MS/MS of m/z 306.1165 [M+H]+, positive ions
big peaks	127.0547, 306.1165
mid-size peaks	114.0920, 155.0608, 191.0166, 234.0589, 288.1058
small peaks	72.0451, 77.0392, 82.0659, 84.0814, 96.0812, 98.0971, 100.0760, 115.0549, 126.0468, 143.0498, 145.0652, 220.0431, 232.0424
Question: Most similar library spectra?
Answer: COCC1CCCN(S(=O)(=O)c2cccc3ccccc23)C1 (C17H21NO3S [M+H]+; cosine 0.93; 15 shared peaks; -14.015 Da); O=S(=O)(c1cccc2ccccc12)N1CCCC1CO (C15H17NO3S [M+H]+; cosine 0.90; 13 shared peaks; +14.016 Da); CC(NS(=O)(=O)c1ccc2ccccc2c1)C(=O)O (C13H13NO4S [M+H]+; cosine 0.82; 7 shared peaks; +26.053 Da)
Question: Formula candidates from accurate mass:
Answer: C16H19NO3S (+2.2 ppm), C10H20N5O2PS (+5.5 ppm), C13H17F2NO5 (+5.7 ppm), C12H19NO8 (-6.0 ppm); 37 CHNOPSFCl formulas within 10 ppm
Question: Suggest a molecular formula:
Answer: C16H19NO3S
Question: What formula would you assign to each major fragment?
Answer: 288.1058 C16H18NO2S+; 234.0589 C12H12NO2S+; 191.0166 C10H7O2S+; 127.0547 C10H7+; 114.0920 C6H12NO+
Question: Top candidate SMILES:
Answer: O=S(=O)(c1cccc2ccccc12)N1CCCC(CO)C1
Question: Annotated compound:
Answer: [1-(naphthalene-1-sulfonyl)piperidin-3-yl]methanol
Question: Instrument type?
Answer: Bruker timsTOF Pro 2
Question: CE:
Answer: 20/40/60 eV combined
Question: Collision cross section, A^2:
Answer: 162.9
